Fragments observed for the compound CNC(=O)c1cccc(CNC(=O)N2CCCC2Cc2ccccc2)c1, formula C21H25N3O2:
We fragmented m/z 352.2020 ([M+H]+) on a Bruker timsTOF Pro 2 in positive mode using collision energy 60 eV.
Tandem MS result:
70.0659;11 89.0394;27 91.0550;100 105.0703;5 115.0549;13 117.0705;32 119.0496;17 120.0813;5 130.0775;5 145.1012;7 148.0763;6 160.0414;14
CCS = 183.1
